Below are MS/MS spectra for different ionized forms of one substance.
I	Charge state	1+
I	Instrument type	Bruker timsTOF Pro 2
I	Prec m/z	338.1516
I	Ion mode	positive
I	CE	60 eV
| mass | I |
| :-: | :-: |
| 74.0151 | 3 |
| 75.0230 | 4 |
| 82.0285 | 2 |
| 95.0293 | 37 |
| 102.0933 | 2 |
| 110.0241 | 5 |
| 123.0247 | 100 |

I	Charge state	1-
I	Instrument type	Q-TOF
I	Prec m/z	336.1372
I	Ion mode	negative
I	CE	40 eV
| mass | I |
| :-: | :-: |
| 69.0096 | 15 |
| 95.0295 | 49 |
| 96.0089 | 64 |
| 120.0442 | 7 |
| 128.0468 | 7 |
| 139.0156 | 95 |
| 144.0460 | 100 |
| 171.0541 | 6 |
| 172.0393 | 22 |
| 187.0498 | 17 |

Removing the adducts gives 337.1443 from 338.1516 as [M+H]+, 337.1445 from 336.1372 as [M-H]-.
Suggest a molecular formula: C16H20FN3O4. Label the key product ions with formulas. from the [M+H]+ precursor, 123.0247 C7H4FO+; 110.0241 C5H4NO2+; 95.0293 C6H4F+; 75.0230 C6H3+. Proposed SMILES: C1C(OCC)CN1C(=O)C(CC(N)=O)NC(=O)c1ccccc1F. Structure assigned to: 4-(3-ethoxyazetidin-1-yl)-3-[(2-fluorophenyl)formamido]-4-oxobutanamide.
